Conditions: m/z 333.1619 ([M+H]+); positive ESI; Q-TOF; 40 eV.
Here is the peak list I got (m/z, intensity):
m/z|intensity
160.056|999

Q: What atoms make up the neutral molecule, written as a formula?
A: C18H21FN2O3
Q: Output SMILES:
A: COC(=O)CN(Cc1cc(F)cc2cccnc12)C1CCOCC1
